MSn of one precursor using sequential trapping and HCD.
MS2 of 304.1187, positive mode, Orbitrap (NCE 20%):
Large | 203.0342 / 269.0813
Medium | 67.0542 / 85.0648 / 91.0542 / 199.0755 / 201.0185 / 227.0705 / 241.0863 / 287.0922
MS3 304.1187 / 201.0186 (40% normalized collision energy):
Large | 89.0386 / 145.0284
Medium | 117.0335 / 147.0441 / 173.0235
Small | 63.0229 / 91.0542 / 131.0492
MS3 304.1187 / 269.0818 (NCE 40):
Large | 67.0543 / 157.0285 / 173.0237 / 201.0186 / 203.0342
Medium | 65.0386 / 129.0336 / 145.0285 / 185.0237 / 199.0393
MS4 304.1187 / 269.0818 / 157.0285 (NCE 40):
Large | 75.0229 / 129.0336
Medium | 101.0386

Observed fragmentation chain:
C16H18NO5+, minus C5H13NO gives C11H5O4+
C16H18NO5+, minus H5NO gives C16H13O4+, minus C6H8O2 gives C10H5O2+
{"adduct": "[M+NH4]+", "formula": "C16H14O5", "name": "Heraclenin", "smiles": "CC1(C)OC1COc1c2occc2cc2ccc(=O)oc12"}
